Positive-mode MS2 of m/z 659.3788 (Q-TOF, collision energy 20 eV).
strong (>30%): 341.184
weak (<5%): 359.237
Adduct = [2M+Na]+
Formula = C18H26N2O3
Fragments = 341.184 C18H26N2NaO3+
